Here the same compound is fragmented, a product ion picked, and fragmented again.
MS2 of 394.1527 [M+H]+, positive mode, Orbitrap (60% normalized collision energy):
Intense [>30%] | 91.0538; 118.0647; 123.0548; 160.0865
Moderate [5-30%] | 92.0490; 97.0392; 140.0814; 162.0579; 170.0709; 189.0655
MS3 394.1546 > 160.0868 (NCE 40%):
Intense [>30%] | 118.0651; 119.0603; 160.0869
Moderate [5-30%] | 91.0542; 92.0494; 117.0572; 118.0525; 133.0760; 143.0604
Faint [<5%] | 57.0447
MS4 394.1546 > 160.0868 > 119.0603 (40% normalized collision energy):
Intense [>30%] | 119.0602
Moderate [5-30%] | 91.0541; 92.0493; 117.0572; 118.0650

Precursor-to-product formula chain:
C17H24N5O4S+ -(C8H14N2O4S)-> C9H10N3+ -(C2H3N)-> C7H7N2+
- What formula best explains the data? C17H23N5O4S
- Structural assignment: CC1N=C(C(=O)NCCN2CCS(=O)(=O)CC2)NN(c2ccccc2)C1=O
